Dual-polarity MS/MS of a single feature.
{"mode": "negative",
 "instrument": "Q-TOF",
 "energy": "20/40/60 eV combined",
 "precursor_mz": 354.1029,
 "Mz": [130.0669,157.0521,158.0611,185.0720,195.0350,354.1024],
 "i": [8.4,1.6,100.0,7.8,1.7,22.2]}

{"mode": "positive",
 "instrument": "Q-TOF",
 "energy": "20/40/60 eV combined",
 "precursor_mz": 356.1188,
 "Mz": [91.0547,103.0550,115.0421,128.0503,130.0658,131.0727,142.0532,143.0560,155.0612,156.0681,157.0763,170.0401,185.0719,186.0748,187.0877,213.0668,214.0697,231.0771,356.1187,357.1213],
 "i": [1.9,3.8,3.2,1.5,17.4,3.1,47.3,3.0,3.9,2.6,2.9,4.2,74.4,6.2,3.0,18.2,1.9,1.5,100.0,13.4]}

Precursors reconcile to 355.1102 from 354.1029 as [M-H]-; 355.1115 from 356.1188 as [M+H]+.
{"formula": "C17H17N5O2S", "fragments": "from the [M+H]+ precursor, 213.0668 C12H9N2O2+; 185.0719 C11H9N2O+; 170.0401 C6H8N3OS+; 155.0612 C10H7N2+; 142.0532 C9H6N2+", "smiles": "Cc1ccc(-n2ccc(=O)c(C(=O)Nc3nnc(C(C)C)s3)n2)cc1", "name": "1-(4-methylphenyl)-4-oxo-N-[5-(propan-2-yl)-1,3,4-thiadiazol-2-yl]-1,4-dihydropyridazine-3-carboxamide"}
